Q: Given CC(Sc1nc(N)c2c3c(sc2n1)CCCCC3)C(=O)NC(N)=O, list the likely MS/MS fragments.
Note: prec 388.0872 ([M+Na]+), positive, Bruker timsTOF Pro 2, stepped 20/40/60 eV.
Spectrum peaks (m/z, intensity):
ABUNDANT (> 30 %): [328.056 306.074 278.078 219.096]
LESS ABUNDANT (5–30 %): [388.090]
Collision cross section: 199.1
